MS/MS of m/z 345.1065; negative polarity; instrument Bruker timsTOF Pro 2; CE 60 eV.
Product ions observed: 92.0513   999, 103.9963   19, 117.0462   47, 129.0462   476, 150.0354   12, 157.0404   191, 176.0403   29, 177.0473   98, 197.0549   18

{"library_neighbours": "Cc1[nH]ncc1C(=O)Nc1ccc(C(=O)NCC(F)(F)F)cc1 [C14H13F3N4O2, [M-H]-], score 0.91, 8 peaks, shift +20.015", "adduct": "[M-H]-", "neutral_mass": "346.1140", "formula": "C15H17F3N2O4", "fragments": "177.0473 C9H6FN2O-; 157.0404 C9H5N2O-; 129.0462 C8H5N2-", "smiles": "CC(C)(CC(=O)Nc1ccc(C(=O)NCC(F)(F)F)cc1)C(=O)O"}
